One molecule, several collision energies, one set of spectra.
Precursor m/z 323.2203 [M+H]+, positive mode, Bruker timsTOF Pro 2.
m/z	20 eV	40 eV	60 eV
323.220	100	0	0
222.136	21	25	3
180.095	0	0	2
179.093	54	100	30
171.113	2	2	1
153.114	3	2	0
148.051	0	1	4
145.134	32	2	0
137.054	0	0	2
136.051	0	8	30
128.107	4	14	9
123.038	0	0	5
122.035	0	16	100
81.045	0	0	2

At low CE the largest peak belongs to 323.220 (C15H27N6O2+); by high CE, 122.035 (C5H4N3O+) is largest.
1. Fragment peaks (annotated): 222.136 C10H16N5O+; 179.093 C8H11N4O+; 145.134 C7H17N2O+; 136.051 C6H6N3O+; 128.107 C7H14NO+; 122.035 C5H4N3O+
2. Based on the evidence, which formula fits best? C15H26N6O2
3. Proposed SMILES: CC1CN(CCNC(=O)Nc2cc3n(n2)CCN(C)C3)CCO1
4. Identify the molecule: 3-{5-methyl-4H,5H,6H,7H-pyrazolo[1,5-a]pyrazin-2-yl}-1-[2-(2-methylmorpholin-4-yl)ethyl]urea
